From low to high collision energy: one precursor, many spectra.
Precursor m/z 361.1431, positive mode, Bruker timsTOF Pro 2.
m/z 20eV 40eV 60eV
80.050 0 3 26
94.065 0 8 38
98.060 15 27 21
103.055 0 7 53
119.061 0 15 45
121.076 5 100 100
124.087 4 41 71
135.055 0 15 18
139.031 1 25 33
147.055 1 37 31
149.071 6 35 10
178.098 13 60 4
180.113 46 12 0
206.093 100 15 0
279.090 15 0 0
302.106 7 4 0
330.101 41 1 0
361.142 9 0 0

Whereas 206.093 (C10H12N3O2+) is the most intense fragment under gentle conditions, 121.076 (C7H9N2+) prevails under harsh ones.
adduct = [M+H]+
fragments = 330.101 C17H17ClN3O2+; 279.090 C14H16ClN2O2+; 206.093 C10H12N3O2+; 180.113 C9H14N3O+; 178.098 C9H12N3O+; 149.071 C8H9N2O+; 147.055 C8H7N2O+; 139.031 C8H8Cl+
formula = C18H21ClN4O2
smiles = CN1C(=O)CC(C(=O)NCCc2cccc(Cl)c2)C1c1cnn(C)c1
